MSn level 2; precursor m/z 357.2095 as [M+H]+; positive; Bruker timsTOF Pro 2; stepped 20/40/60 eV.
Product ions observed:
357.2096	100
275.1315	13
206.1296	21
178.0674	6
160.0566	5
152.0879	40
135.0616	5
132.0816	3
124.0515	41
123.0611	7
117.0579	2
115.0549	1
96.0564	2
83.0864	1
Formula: C20H25FN4O
Smiles: Cc1cc(NC(=O)N2CCc3ccc(F)cc3C2)nn1C1CCCCC1
